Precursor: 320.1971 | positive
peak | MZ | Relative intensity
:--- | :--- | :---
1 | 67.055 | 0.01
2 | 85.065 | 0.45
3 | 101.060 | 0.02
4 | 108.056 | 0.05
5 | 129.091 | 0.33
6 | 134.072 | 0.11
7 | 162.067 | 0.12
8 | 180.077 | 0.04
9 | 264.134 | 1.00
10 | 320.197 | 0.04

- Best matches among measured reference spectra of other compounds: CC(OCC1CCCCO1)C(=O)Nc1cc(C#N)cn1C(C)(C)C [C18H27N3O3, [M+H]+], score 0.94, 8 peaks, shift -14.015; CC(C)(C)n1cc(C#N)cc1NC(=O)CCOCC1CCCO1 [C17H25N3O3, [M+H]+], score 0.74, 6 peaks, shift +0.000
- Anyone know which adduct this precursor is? [M+H]+
- Computed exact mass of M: 319.1896
- Suggest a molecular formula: C17H25N3O3
- Can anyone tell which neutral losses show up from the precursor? C4H8 (butene) to 264.134
- From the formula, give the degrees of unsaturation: 7
- Structural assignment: CC(OCC1CCCO1)C(=O)Nc1cc(C#N)cn1C(C)(C)C
- Instrument: Bruker timsTOF Pro 2
- Energy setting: 20 eV
- Collision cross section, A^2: 178.3
